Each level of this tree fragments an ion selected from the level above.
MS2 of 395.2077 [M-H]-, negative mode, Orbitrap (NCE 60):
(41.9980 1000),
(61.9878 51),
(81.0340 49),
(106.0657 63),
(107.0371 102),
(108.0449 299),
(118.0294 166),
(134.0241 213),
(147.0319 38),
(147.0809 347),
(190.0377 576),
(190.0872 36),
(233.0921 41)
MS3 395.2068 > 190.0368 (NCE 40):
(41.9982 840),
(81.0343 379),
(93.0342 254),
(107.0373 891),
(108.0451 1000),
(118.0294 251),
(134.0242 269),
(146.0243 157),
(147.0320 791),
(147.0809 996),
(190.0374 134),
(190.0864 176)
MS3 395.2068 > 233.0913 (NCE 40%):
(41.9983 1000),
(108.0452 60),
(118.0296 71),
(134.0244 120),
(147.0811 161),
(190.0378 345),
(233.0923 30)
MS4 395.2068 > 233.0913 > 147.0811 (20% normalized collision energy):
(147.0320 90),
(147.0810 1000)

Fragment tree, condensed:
C22H27N4O3- -(C10H14N2)-> C12H13N2O3-
FORMULA	C22H28N4O3
SMILES	CC(C)C(NC(=O)N1CCN(c2ccccc2)CC1)C(=O)Nc1ccc(O)cc1
